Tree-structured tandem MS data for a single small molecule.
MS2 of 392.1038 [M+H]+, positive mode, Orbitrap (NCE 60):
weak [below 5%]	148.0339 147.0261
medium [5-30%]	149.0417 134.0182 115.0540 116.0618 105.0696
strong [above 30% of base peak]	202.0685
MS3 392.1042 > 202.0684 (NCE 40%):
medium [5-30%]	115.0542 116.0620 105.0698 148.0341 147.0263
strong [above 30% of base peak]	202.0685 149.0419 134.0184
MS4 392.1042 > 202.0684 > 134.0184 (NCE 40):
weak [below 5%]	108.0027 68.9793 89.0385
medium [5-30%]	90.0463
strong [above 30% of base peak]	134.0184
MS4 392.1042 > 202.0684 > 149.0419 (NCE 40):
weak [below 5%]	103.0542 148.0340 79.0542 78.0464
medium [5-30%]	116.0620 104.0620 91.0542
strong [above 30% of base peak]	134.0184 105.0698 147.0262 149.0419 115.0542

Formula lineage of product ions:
C19H17F3N3OS+ -(C7H5F3N2O)-> C12H12NS+ -(C3H3N)-> C9H9S+
Formula: C19H16F3N3OS
Smiles: Cc1sc(CCNC(=O)c2ccc(C(F)(F)F)nc2)nc1-c1ccccc1
